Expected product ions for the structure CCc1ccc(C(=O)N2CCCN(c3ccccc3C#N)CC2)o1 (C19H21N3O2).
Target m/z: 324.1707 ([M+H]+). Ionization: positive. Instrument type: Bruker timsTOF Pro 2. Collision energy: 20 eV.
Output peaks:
MAJOR (over 30%)	324.171 [C19H22N3O2+] 228.114 [C13H14N3O+] 123.044 [C7H7O2+] 200.082 [C11H10N3O+]
MODERATE (5 to 30%)	180.103 [C10H14NO2+] 281.129 [C17H17N2O2+]
MINOR (up to 5%)	168.102 [C9H14NO2+] 157.077 [C10H9N2+] 159.092 [C10H11N2+] 185.108 [C12H13N2+]
CCS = 172.2
